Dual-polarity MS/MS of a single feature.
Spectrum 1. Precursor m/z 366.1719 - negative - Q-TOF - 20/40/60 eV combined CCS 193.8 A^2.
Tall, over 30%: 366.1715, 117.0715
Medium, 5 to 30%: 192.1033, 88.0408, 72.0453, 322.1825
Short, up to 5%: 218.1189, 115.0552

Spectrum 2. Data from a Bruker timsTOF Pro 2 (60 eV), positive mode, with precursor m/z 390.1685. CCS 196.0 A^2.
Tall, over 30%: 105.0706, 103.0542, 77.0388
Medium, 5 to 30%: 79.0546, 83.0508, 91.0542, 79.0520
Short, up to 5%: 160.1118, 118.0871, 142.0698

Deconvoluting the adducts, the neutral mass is 367.1792 from 366.1719 as [M-H]-; 367.1793 from 390.1685 as [M+Na]+.
Formula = C22H25NO4
Fragments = from the [M+Na]+ precursor, 105.0706 C8H9+, 103.0542 C8H7+, 83.0508 C5H7O+, 79.0546 C6H7+, 77.0388 C6H5+
Smiles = Cc1ccccc1COC(C)C(=O)N1CC(C(=O)O)C(c2ccccc2)C1
